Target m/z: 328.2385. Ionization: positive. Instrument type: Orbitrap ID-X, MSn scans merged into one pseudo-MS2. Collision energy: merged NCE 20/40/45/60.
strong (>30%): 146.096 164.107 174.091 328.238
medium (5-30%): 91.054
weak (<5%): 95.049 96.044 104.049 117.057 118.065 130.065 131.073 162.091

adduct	[M+H]+
formula	C20H29N3O
smiles	C1CCN(c2cccc(C(=O)N3CCCC(C4CCNC4)C3)c2)C1
